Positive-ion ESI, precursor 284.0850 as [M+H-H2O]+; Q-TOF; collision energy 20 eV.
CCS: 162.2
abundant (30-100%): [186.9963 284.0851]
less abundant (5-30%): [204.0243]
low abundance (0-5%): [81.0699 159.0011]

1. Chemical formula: C14H17ClFNO3
2. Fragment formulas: 186.9963 C8H5ClFO2+
3. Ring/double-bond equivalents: 6
4. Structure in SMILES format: COc1cc(Cl)c(F)c(C(=O)NCC2CCCC2O)c1
5. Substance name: 3-chloro-2-fluoro-N-{[(1S,2R)-2-hydroxycyclopentyl]methyl}-5-methoxybenzamide
